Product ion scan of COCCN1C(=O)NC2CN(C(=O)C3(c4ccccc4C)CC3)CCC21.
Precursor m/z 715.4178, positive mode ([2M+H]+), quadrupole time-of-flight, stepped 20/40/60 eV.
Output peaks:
MZ, rel_int, Ion
131.086, 23, C10H11+
159.082, 5, C11H11O+
326.187, 4, C19H24N3O2+
358.214, 100, C20H28N3O3+
Collision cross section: 266.4
